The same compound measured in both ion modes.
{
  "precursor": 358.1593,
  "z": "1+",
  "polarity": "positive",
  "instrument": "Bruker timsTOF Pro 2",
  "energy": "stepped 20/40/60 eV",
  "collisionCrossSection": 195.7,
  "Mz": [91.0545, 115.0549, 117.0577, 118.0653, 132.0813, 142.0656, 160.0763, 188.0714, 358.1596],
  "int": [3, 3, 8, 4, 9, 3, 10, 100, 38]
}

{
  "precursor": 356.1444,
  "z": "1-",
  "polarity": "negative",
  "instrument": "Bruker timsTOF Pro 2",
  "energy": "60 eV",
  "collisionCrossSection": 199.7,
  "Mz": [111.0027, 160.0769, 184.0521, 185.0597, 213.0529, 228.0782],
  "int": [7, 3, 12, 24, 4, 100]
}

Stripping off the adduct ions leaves 357.1520 from 358.1593 as [M+H]+; 357.1517 from 356.1444 as [M-H]-.
FORMULA	C19H23N3O2S
FRAGMENTS	from the [M+H]+ precursor, 188.0714 C11H10NO2+; 160.0763 C10H10NO+; 132.0813 C9H10N+; 118.0653 C8H8N+; 117.0577 C8H7N+
SMILES	CN1C(=O)CCc2cc(C(=O)Nc3nc(CC(C)(C)C)cs3)ccc21
NAME	N-[4-(2,2-dimethylpropyl)-1,3-thiazol-2-yl]-1-methyl-2-oxo-1,2,3,4-tetrahydroquinoline-6-carboxamide
